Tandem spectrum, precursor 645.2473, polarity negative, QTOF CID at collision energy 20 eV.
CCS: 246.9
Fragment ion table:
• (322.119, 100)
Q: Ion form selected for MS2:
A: [2M-H]-
Q: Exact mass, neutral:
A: 323.1270
Q: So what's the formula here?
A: C18H17N3O3
Q: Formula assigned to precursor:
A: C36H33N6O6-
